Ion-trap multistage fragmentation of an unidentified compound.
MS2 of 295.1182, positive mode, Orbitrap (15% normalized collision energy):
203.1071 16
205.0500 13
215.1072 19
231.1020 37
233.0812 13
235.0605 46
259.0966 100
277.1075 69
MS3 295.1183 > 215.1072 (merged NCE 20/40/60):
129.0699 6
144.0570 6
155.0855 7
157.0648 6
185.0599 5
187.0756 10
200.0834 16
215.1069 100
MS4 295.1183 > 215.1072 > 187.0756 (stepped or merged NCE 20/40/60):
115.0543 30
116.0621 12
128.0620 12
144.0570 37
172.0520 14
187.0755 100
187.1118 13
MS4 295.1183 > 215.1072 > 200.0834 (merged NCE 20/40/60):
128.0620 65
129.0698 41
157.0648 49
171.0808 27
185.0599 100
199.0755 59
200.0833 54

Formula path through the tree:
C15H19O6+ -(CH4O4)-> C14H15O2+ -(C2H4)-> C12H11O2+
C15H19O6+ -(CH4O4)-> C14H15O2+ -(CH3)-> C13H12O2+
Question: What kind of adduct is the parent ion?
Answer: [M+H]+
Question: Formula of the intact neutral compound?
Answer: C15H18O6
Question: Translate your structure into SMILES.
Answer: COc1cc(O)c2c(=O)oc(CC(O)CC(C)O)cc2c1
Question: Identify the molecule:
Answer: 3-(2,4-dihydroxypentyl)-8-hydroxy-6-methoxyisochromen-1-one
